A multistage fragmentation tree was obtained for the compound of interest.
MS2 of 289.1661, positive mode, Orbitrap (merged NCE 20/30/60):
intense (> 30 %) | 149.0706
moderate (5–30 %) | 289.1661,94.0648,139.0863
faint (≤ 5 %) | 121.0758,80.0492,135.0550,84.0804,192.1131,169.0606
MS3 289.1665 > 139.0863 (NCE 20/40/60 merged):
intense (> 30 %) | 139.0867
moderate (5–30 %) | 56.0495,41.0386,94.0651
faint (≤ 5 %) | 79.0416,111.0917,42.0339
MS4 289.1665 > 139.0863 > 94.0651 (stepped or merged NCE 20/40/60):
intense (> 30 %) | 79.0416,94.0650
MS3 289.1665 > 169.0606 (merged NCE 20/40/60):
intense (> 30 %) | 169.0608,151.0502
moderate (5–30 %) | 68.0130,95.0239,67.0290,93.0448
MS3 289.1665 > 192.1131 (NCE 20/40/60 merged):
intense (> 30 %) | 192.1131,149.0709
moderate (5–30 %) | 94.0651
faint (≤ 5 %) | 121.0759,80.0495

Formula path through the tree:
C15H21N4O2+ -(C8H10N2O)-> C7H11N2O+ -(CH3NO)-> C6H8N+
C15H21N4O2+ -(C5H7NO)-> C10H14N3O+
1. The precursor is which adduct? [M+H]+
2. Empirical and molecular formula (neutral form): C15H20N4O2
3. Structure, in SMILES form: CN(C)c1ccc(C(=O)N2CCN(C3CC3)C(=O)C2)cn1
